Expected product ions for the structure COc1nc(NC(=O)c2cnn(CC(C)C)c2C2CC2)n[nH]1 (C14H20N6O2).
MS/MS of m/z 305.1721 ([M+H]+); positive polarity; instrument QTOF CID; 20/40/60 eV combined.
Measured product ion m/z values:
strong (>30%): 191.1188 [C11H15N2O+] 107.0610 [C6H7N2+]
medium (5-30%): 163.1237 [C10H15N2+] 135.0561 [C7H7N2O+] 80.0504
Ion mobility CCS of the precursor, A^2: 175.7
